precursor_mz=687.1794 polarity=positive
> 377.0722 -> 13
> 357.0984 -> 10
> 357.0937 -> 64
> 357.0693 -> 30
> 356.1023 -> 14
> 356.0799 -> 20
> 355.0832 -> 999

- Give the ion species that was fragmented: [2M+Na]+
- what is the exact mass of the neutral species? 332.0943
- Determine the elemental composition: C15H16N4O3S
- Which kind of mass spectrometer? Bruker timsTOF Pro 2
- CE: 20 eV
- CCS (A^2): 252.1
